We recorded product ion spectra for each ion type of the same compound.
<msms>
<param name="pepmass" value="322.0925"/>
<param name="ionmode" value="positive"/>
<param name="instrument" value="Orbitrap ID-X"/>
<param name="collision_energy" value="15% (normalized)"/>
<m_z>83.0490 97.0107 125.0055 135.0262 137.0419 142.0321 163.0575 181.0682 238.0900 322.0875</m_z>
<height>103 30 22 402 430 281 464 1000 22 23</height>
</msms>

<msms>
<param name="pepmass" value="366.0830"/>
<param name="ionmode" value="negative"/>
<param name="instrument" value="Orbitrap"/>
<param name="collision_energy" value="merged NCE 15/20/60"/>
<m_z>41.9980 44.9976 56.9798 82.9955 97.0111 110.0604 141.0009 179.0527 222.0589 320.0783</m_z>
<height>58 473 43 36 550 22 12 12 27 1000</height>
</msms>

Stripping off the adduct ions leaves 321.0852 from 322.0925 as [M+H]+, 321.0848 from 366.0830 as [M+HCOO]-.
Q: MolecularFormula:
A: C16H19NO2S2
Q: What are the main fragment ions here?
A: from the [M+H]+ precursor, 181.0682 C10H13OS+; 163.0575 C10H11S+; 142.0321 C6H8NOS+; 137.0419 C8H9S+; 135.0262 C8H7S+
Q: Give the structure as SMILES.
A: C1COCCC1C(NC(=O)c1cc(C)cs1)c1cccs1
